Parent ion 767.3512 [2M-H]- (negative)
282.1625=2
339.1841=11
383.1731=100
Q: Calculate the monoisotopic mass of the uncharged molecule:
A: 384.1798
Q: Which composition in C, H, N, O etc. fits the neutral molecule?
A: C20H24N4O4
Q: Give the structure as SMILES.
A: OC(=O)CNC(=O)c1ccc(NC(=O)c2cn(C)nc2C2CCCCC2)cc1
Q: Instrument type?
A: Bruker timsTOF Pro 2
Q: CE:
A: 40 eV
Q: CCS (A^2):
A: 225.2
